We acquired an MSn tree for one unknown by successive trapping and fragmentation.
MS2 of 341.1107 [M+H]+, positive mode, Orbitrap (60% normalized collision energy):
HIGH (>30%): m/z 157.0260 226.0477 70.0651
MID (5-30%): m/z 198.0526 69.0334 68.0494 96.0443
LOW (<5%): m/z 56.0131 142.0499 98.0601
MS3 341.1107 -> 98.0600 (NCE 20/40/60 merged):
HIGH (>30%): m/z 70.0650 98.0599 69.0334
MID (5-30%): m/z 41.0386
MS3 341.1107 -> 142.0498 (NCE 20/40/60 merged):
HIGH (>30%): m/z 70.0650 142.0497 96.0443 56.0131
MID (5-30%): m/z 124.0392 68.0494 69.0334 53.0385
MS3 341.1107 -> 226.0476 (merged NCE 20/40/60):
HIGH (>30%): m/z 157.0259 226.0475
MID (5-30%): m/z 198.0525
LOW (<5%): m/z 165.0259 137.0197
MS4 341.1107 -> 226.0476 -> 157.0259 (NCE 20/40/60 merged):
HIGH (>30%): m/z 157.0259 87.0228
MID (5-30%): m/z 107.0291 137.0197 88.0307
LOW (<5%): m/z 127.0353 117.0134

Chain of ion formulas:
C16H16F3N2O3+ -(C11H8F3NO2)-> C5H8NO+
C16H16F3N2O3+ -(C10H8F3N)-> C6H8NO3+
C16H16F3N2O3+ -(C5H9NO2)-> C11H7F3NO+
Molecular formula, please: C16H15F3N2O3
Give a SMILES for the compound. Cn1c(C(=O)N2CCC(C(=O)O)C2)cc2cc(C(F)(F)F)ccc21
